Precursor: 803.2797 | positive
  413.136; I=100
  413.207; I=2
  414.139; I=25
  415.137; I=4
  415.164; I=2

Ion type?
[2M+Na]+
Formula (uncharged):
C19H23ClN4O3
Instrument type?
Bruker timsTOF Pro 2
Energy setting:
40 eV
Collision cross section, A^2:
265.5
